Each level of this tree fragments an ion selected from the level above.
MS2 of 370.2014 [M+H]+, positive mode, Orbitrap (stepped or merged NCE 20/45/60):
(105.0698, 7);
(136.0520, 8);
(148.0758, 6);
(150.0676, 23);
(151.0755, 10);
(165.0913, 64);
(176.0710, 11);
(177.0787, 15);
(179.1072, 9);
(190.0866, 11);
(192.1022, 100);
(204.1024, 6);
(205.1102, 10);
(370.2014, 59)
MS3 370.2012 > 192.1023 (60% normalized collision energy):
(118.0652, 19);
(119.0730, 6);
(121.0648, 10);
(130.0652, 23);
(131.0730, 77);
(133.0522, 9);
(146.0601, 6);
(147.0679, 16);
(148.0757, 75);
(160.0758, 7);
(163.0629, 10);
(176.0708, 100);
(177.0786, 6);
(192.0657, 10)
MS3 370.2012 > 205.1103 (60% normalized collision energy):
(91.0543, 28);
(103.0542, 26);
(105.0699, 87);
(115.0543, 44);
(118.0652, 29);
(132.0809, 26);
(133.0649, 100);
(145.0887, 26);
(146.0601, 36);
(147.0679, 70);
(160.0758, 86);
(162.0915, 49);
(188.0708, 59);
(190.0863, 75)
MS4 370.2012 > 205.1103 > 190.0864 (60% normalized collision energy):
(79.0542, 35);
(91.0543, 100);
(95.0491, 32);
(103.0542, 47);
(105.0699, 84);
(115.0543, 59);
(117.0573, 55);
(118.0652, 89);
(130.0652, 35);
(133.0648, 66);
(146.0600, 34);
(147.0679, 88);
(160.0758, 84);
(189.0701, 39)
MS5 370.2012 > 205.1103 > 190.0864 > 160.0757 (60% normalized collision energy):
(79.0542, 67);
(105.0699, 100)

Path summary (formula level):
C22H28NO4+ -(C11H14O2)-> C11H14NO2+
C22H28NO4+ -(C10H13O2)-> C12H15NO2+ -(CH3)-> C11H12NO2+ -(CH2O)-> C10H10NO+
Q: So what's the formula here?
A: C22H27NO4
Q: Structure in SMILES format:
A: COc1cc2c(cc1OC)C1C(C)c3ccc(OC)c(OC)c3CN1CC2
Q: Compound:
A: Corydaline
Q: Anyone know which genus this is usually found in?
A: Corydalis
